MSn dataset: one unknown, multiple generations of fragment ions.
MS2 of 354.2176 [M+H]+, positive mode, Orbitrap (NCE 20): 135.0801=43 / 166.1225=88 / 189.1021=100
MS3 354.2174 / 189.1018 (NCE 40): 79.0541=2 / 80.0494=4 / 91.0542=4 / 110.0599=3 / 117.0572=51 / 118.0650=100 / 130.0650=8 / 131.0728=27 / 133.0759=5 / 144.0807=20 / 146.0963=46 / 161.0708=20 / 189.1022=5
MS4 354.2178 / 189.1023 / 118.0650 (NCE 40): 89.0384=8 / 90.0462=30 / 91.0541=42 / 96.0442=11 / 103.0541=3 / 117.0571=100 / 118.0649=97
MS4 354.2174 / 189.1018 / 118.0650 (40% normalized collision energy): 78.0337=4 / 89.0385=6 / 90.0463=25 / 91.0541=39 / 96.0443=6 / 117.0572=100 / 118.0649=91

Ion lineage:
C21H28N3O2+, minus C10H15NO gives C11H13N2O+, minus C3H5NO gives C8H8N+
C21H28N3O2+, minus C10H15NO gives C11H13N2O+, minus C3H5NO gives C8H8N+
Based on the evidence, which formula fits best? C21H27N3O2
What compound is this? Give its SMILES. COc1ccc(C)cc1CN(C)C(=O)NCC1(c2ccccn2)CCC1
